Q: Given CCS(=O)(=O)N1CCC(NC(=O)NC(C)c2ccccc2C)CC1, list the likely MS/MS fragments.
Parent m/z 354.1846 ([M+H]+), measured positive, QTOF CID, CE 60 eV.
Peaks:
77.0385[10%]
79.0542[4%]
82.0651[9%]
84.0808[67%]
91.0544[65%]
93.0700[7%]
103.0545[18%]
104.0623[12%]
115.0547[8%]
117.0703[41%]
119.0859[100%]
122.0271[13%]
